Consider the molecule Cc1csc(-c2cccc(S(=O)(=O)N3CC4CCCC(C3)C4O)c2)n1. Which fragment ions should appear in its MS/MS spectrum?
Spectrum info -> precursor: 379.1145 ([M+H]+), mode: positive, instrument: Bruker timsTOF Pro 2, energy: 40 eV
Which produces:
big peaks (>30%): [174.038 [C10H8NS+] 175.045 [C10H9NS+]]
mid-size peaks (5-30%): [95.086 [C7H11+] 122.097 [C8H12N+] 123.105 [C8H13N+] 238.000 [C10H8NO2S2+] 267.027 [C11H11N2O2S2+] 361.105 [C18H21N2O2S2+]]
small peaks (<5%): [80.051 [C5H6N+] 140.108 [C8H14NO+] 192.049 [C10H10NOS+] 240.015 [C10H10NO2S2+] 379.115 [C18H23N2O3S2+]]
Collision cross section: 194.3
